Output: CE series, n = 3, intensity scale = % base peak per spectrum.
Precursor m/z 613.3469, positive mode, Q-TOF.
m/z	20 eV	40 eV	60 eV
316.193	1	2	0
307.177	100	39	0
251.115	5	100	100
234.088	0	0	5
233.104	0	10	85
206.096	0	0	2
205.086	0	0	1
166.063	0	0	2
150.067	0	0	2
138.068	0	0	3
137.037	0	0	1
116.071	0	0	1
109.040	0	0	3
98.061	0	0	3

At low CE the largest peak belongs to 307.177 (C15H23N4O3+); by high CE, 251.115 (C11H15N4O3+) is largest.
1. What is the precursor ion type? [2M+H]+
2. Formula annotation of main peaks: 307.177 C15H23N4O3+, 251.115 C11H15N4O3+, 233.104 C11H13N4O2+
3. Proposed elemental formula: C15H22N4O3
4. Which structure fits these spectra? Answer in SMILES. COc1cc(C(=O)NCC2CC(=O)N(C(C)(C)C)C2)ncn1
